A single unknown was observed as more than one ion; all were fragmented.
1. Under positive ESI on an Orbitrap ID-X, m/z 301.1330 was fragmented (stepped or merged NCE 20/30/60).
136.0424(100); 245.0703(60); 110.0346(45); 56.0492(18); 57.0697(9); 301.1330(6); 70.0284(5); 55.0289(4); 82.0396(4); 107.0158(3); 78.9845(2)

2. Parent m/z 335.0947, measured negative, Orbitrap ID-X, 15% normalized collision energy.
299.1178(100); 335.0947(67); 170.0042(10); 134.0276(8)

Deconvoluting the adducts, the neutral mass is 300.1257 from 301.1330 as [M+H]+, 300.1253 from 335.0947 as [M+Cl]-.
State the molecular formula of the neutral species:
C12H20N4O3S
Which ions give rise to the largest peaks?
from the [M+H]+ precursor, 245.0703 C8H13N4O3S+, 136.0424 C4H10NO2S+, 110.0346 C4H4N3O+, 57.0697 C4H9+, 56.0492 C3H6N+
Connectivity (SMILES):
CC(C)(C)n1cc(NC(=O)N2CCS(=O)(=O)CC2)cn1
